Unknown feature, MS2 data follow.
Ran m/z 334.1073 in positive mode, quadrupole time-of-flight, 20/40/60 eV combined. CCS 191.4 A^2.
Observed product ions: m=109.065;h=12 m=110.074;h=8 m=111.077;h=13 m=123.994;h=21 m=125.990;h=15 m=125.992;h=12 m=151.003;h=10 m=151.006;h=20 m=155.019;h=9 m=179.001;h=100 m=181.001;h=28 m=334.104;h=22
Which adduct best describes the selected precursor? [M+H]+. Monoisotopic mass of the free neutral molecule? 333.0993. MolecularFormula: C15H16ClN5O2. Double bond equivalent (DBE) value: 10. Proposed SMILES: CC1(C)OCC2CC21NC(=O)c1ccc(-n2cnnn2)cc1Cl. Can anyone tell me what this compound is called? 2-chloro-N-{2,2-dimethyl-3-oxabicyclo[3.1.0]hexan-1-yl}-4-(1H-1,2,3,4-tetrazol-1-yl)benzamide.
